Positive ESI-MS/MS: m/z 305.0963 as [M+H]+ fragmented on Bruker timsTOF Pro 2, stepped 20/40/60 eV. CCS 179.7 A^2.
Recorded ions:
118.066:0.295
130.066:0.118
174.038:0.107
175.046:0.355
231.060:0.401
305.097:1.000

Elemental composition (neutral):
C15H16N2O3S
Identify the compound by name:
3-(hydroxymethyl)-1-[5-(3-methylpyridin-4-yl)thiophene-2-carbonyl]azetidin-3-ol
Resolved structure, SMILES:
Cc1cnccc1-c1ccc(C(=O)N2CC(O)(CO)C2)s1
